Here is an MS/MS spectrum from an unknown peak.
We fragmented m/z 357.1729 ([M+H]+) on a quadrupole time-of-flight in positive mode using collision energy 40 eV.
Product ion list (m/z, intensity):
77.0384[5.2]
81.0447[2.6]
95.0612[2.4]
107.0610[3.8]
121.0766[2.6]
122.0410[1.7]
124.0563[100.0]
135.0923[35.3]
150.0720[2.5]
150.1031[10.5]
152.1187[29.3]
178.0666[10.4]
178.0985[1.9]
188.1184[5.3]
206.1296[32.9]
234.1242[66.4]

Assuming [M+H]+, what neutral mass results? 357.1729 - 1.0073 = 356.1656 Da.
Candidate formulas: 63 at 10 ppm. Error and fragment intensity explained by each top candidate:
C12H21FN10S +0.2 ppm, 100%
C16H22F2N4O3 -1.0 ppm, 100%
C19H21FN4O2 +2.2 ppm, 100%
C9H19F3N10O2 +3.3 ppm, 100%
Although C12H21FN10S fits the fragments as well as C19H21FN4O2 does, the formula is C19H21FN4O2 (+2.2 ppm, RDBE 11).
Subformula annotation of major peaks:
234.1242 C12H16N3O2+, loss of C7H6FN
178.0666 C10H9FNO+, loss of C9H13N3O
152.1187 C8H14N3+, loss of C11H8FNO2
150.1031 C8H12N3+, loss of C11H10FNO2
124.0563 C7H7FN+, loss of C12H15N3O2
Product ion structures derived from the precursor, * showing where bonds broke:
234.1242 *C(=O)CC(*)C(=O)N1CCC(c2ccn[nH]2)CC1
178.0666 *C1CC(=O)N(c2ccccc2F)C1
152.1187 *N1CCC(c2ccn[nH]2)CC1
150.1031 *N1CCC(c2ccn[nH]2)CC1
Result: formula C19H21FN4O2, SMILES O=C(C1CC(=O)N(c2ccccc2F)C1)N1CCC(c2ccn[nH]2)CC1
Note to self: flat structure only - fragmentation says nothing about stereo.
